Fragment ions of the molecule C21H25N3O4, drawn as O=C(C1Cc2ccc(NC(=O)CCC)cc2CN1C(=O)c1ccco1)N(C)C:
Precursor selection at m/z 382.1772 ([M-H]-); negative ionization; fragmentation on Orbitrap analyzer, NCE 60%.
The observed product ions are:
strong (>30%): 41.9980 118.0655 156.0196 188.1071
medium (5-30%): 67.0184 201.1024 213.1032 215.1174
